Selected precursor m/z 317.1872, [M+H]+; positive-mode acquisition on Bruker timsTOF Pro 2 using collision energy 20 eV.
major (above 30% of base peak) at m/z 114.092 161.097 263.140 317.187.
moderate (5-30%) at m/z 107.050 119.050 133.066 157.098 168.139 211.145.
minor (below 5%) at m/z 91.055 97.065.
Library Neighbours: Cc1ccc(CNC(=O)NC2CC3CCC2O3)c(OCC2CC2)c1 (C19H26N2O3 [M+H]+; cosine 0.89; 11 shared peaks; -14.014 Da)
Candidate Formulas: C17H29ClO3 (-1.9 ppm), C18H24N2O3 (+3.9 ppm), C23H24O (-8.8 ppm), C18H27ClF2 (+9.5 ppm); 26 CHNOPSFCl formulas within 10 ppm
Formula: C18H24N2O3
Precursor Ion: C18H25N2O3+
Fragments: 263.140 C14H19N2O3+; 161.097 C11H13O+; 133.066 C9H9O+; 119.050 C8H7O+; 114.092 C6H12NO+
Diagnostic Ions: 91.055 = benzyl/tropylium
Smiles: O=C(NCc1ccccc1OCC1CC1)NC1CC2CCC1O2
